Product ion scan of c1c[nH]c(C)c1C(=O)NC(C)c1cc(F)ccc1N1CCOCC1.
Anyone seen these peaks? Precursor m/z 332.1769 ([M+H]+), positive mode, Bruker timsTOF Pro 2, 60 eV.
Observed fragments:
80.0495 9, 108.0447 100, 135.0484 13, 136.0563 31, 148.0562 13, 149.0635 9, 150.0721 34, 152.0865 5, 162.0718 17, 163.0790 9, 178.1036 6, 180.1195 9
